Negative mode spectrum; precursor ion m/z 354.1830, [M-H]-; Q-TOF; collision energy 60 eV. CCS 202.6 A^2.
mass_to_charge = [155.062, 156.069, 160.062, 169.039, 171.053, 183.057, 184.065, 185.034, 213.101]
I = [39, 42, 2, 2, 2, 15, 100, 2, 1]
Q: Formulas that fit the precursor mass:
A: C12H27ClFN7O2 (+1.1 ppm), C20H25N3O3 (+1.9 ppm), C14H27F2N3O5 (-4.5 ppm), C12H30ClN7OS (-5.2 ppm), C17H26F5NO (-9.0 ppm); 44 CHNOPSFCl formulas within 10 ppm
Q: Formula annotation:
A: C20H25N3O3
Q: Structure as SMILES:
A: CCC(CC)c1cc(C(=O)Nc2ccc3c(c2)CCC(=O)N3CC)on1
Q: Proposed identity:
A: N-(1-ethyl-2-oxo-1,2,3,4-tetrahydroquinolin-6-yl)-3-(pentan-3-yl)-1,2-oxazole-5-carboxamide
